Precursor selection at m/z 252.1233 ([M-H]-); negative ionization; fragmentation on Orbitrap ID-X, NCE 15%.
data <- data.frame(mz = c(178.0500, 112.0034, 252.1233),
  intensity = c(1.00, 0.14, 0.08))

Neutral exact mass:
253.1314
What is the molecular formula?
C13H19NO4
Proposed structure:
CC(C)(C)OC(=O)NC1C2C=CC(C2)C1C(=O)O
